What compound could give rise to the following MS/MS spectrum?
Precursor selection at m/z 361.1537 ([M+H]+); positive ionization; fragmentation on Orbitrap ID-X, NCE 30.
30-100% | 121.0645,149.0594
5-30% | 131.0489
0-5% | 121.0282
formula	C22H20N2O3
smiles	CCOc1ccccc1C(=O)Nc1cccc(NC(=O)c2ccccc2)c1
